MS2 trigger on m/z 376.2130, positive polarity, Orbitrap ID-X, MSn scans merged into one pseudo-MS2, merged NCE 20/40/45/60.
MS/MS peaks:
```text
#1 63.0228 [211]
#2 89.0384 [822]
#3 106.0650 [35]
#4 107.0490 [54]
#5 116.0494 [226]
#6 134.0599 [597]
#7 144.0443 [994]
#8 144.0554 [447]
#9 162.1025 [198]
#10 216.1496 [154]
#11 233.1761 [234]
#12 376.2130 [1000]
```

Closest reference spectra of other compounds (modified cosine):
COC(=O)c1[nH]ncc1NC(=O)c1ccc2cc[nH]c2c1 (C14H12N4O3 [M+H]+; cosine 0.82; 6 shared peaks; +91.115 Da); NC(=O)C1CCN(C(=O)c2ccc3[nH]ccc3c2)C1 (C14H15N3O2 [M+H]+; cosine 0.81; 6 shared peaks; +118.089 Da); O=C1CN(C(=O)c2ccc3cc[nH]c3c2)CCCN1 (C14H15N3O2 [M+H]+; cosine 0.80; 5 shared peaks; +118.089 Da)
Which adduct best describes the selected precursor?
[M+H]+
Candidate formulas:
C14H26F5N5O (-0.1 ppm), C22H25N5O (-0.5 ppm), C14H27ClFN9 (-1.3 ppm), C10H28F2N9O2P (-3.8 ppm); 22 CHNOPSFCl formulas within 5 ppm
Composition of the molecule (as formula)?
C22H25N5O
Identify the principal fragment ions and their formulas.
233.1761 C13H21N4+, 144.0554 C8H6N3+, 144.0443 C9H6NO+
Substructure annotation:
amide, benzene ring, indole, piperidine
In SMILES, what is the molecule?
O=C(NC1CCN(c2cc3c(nn2)CCCC3)CC1)c1cccc2[nH]ccc12
